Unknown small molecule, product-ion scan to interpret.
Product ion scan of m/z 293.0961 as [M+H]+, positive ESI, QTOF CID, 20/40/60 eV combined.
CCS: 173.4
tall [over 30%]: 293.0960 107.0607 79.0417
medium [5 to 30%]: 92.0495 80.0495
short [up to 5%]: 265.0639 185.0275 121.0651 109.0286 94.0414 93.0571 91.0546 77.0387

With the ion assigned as [M+H]+, the free molecule has mass 293.0961 - 1.0073 = 292.0888.
Tolerance 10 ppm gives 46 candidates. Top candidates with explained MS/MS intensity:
C14H14ClFN4 -1.0 ppm, 100%
C12H10F2N6O +1.4 ppm, 100%
C14H16N2O3S +2.3 ppm, 100%
C9H11F3N6O2 -2.5 ppm, 100%
C14H16N2O3S and C14H14ClFN4 tie on the fragments. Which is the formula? C14H16N2O3S (+2.3 ppm, RDBE 8).
Assign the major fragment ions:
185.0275 C8H9O3S+, loss of C6H8N2
107.0607 C6H7N2+, loss of C8H10O3S
93.0571 C6H7N+, loss of C8H10NO3S
92.0495 C6H6N+, loss of C8H11NO3S
80.0495 C5H6N+, loss of C9H11NO3S
79.0417 C5H5N+, loss of C9H12NO3S
Annotation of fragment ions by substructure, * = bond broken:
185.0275 *S(=O)(=O)c1ccc(OCC)cc1
107.0607 *NCc1cccnc1
93.0571 *Cc1cccnc1
92.0495 *Cc1cccnc1
Assigned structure CCOc1ccc(S(=O)(=O)NCc2cccnc2)cc1; molecular formula C14H16N2O3S.
